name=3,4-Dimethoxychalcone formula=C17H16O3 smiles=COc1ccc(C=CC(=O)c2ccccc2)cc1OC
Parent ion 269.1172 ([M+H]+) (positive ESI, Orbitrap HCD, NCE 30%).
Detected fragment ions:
105.0334 (100, C7H5O+), 191.0703 (46, C11H11O3+), 269.1175 (42, C17H17O3+), 131.0491 (32, C9H7O+), 91.0542 (13, C7H7+), 163.0755 (5, C10H11O2+), 251.1067 (5, C17H15O2+), 139.0755 (3, C8H11O2+), 103.0542 (3, C8H7+), 95.0490 (3, C6H7O+), 167.0857 (3), 238.0991 (3, C16H14O2+), 195.0806 (2, C14H11O+), 124.0519 (2, C7H8O2+)
